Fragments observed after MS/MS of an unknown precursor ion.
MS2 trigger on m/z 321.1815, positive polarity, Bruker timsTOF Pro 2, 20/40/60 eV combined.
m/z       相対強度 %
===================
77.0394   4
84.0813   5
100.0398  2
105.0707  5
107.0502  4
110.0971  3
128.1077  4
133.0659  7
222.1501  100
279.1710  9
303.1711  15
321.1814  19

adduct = [M+H]+
precursor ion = C17H25N2O4+
fragments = 303.1711 C17H23N2O3+; 279.1710 C15H23N2O3+; 222.1501 C13H20NO2+
formula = C17H24N2O4
rdbe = 7
groups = amide; benzene ring; morpholine
name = N-{2-[2,2-dimethyl-6-(phenoxymethyl)morpholin-4-yl]-2-oxoethyl}acetamide
smiles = CC(=O)NCC(=O)N1CC(COc2ccccc2)OC(C)(C)C1
